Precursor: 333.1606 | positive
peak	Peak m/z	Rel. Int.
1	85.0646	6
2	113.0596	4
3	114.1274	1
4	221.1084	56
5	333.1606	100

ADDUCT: [M+H]+
NEUTRAL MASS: 332.1536
FORMULA: C18H21FN2O3
SMILES: O=C(C1CCCOC1)N1CCC(c2noc3cc(F)ccc23)CC1
INSTRUMENT: Orbitrap ID-X
COLLISION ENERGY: 20% (normalized)
